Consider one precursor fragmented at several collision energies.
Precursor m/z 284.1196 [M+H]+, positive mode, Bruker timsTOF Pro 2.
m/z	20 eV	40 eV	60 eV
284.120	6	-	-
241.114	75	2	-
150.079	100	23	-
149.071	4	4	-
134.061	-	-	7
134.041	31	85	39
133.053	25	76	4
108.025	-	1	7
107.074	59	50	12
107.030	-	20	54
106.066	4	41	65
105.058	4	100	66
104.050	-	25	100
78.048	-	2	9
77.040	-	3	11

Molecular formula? C16H14FN3O. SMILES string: Cc1c(NCc2cc(C#N)ccc2F)cccc1C(N)=O. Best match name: 3-{[(5-cyano-2-fluorophenyl)methyl]amino}-2-methylbenzamide.
